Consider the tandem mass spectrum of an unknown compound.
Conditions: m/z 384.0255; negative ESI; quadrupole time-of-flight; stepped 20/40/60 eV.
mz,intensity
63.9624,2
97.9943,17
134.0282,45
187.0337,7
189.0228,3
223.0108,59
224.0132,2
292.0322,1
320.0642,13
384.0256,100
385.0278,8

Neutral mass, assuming [M-H]-: 384.0255 + 1.0073 = 385.0328 Da.
Elemental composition C15H16ClN3O3S2 (+1.6 ppm, RDBE 9), picked from 194 formulas within 10 ppm.
Assigned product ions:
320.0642 C15H15ClN3OS-, loss of sulfur dioxide (O2S)
223.0108 C10H8ClN2S-, loss of C5H7NO3S
187.0337 C10H7N2S-, loss of C5H8ClNO3S
134.0282 C4H8NO2S-, loss of C11H7ClN2OS
97.9943 C3H2N2S-, loss of C12H13ClNO3S
Portions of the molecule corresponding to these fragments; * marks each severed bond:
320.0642 *CCN(CC*)C(=O)Nc1ncc(Cc2ccccc2Cl)s1
223.0108 *Nc1ncc(Cc2ccccc2Cl)s1
187.0337 *Nc1ncc(Cc2ccccc2*)s1
134.0282 *N1CCS(=O)(=O)CC1
Output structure O=C(Nc1ncc(Cc2ccccc2Cl)s1)N1CCS(=O)(=O)CC1, formula C15H16ClN3O3S2.
